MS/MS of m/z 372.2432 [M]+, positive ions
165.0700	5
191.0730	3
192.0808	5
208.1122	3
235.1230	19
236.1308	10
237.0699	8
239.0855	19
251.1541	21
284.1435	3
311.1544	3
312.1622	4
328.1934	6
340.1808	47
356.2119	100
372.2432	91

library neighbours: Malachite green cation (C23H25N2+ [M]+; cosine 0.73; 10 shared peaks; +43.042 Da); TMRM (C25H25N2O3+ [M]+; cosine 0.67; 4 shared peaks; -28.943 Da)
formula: C25H30N3+
fragments: 356.2119 C24H26N3+, 328.1934 C23H24N2+, 312.1622 C22H20N2+, 284.1435 C21H18N+, 251.1541 C17H19N2+, 236.1308 C16H16N2+, 235.1230 C16H15N2+, 208.1122 C15H14N+
name: Gentian violet cation
smiles: CN(C)c1ccc(C(=C2C=CC(=[N+](C)C)C=C2)c2ccc(N(C)C)cc2)cc1
instrument: Orbitrap ID-X, MSn scans merged into one pseudo-MS2
collision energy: NCE 20/40/60 merged
